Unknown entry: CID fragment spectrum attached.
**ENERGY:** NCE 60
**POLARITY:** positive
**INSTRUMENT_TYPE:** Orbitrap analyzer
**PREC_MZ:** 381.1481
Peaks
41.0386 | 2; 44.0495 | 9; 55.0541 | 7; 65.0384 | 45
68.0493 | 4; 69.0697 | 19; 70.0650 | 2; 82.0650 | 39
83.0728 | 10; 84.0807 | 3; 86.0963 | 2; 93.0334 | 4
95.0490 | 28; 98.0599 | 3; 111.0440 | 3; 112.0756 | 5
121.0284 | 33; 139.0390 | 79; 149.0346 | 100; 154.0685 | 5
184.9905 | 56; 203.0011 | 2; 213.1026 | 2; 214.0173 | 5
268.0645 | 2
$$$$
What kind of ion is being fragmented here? [M+H]+
Mass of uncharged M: 380.1406
What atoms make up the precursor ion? C18H25N2O5S+
Dominant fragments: 184.9905 C7H5O4S+, 121.0284 C7H5O2+, 95.0490 C6H7O+, 83.0728 C5H9N+, 82.0650 C5H8N+, 69.0697 C5H9+, 65.0384 C5H5+, 44.0495 C2H6N+
Propose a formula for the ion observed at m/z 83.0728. C5H9N+
Determine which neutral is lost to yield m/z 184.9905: C11H20N2O
Elemental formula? C18H24N2O5S
Double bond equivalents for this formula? 8
Anyone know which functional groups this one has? carboxylic acid, amide, sulfonamide, benzene ring, piperidine
2D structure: C=CCC(C)NC(=O)C1CCN(S(=O)(=O)c2ccc(C(=O)O)cc2)CC1
